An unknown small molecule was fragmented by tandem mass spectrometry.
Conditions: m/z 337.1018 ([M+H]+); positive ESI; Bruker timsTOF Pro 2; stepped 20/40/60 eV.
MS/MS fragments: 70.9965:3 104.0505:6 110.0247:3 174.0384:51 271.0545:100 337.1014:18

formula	C19H16N2O2S
smiles	O=C1C2C3C=CC(C3)C2C(=O)N1Cc1csc(-c2ccccc2)n1
name	(1R,2R,6S,7S)-4-[(2-phenyl-1,3-thiazol-4-yl)methyl]-4-azatricyclo[5.2.1.0,2,6]dec-8-ene-3,5-dione
